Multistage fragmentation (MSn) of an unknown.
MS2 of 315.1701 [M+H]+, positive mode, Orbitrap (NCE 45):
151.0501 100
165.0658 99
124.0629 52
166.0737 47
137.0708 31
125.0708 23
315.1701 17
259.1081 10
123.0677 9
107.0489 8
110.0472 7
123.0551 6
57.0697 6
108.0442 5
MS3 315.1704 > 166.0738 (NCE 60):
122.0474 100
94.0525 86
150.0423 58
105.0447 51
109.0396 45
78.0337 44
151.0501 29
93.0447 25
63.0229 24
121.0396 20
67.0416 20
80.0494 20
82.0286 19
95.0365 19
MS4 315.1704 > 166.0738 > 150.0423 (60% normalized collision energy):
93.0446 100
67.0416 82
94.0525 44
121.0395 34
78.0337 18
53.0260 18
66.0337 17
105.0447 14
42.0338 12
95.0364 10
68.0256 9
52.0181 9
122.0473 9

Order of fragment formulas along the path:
C18H23N2O3+ -(C10H13O)-> C8H10N2O2+ -(CH4)-> C7H6N2O2+
{"formula": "C18H22N2O3", "smiles": "COc1ccc(NC(=O)COc2ccc(C(C)(C)C)cc2)cn1"}
